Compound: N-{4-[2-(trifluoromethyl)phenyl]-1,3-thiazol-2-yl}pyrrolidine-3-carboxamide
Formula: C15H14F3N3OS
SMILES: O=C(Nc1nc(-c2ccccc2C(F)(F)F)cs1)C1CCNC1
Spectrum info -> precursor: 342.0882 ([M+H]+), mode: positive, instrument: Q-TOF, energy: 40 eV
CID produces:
- Large: 98.061 [C5H8NO+],205.023 [C10H6FN2S+],225.030,237.030 [C11H7F2N2S+]
- Medium: 70.066 [C4H8N+],178.012,183.008,245.036 [C10H8F3N2S+],251.009 [C11H5F2N2OS+],293.056 [C14H11F2N2OS+]
- Small: 69.034 [C4H5O+],134.041
